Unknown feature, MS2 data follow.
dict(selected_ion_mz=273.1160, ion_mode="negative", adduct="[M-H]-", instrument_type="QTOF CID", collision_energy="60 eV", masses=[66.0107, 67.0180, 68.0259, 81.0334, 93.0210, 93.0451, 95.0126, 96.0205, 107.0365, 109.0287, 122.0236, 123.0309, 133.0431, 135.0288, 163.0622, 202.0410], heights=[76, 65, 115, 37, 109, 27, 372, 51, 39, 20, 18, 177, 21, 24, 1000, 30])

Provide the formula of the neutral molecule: C14H15FN4O. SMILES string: O=C(c1nc[nH]n1)N1CCC(Cc2ccc(F)cc2)C1.
